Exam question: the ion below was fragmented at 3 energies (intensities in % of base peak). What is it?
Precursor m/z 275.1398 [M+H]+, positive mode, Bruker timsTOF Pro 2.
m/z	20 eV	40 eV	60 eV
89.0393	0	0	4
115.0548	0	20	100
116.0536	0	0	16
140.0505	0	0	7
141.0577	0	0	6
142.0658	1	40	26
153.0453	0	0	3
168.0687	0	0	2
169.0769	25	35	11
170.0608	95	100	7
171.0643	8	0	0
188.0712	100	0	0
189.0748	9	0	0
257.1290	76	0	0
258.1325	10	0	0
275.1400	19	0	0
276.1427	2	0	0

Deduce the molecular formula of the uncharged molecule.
C15H18N2O3
Structure, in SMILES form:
Cc1ccc2cccc(C(=O)NC(C)(CO)CO)c2n1
